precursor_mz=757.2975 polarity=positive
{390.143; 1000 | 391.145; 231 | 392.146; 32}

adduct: [2M+Na]+
formula: C20H21N3O4
instrument: Bruker timsTOF Pro 2
collision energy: 60 eV
ccs: 263.6
